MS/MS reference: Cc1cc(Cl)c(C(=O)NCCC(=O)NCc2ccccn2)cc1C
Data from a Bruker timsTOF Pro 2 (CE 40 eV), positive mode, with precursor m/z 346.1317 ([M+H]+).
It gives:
92.0502 <15> = C6H6N+
103.0547 <3> = C8H7+
109.0768 <16> = C6H9N2+
139.0318 <5> = C8H8Cl+
145.0771 <5>
163.0873 <3> = C9H11N2O+
167.0267 <100> = C9H8ClO+
